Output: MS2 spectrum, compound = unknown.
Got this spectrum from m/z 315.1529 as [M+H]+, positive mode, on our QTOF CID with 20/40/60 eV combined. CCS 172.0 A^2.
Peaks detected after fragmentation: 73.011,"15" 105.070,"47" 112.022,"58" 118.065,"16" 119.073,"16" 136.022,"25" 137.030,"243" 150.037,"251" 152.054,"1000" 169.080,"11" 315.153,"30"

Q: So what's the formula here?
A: C18H22N2OS
Q: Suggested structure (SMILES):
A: Cc1cnc(C(NC(=O)CC(C)c2ccccc2)C2CC2)s1
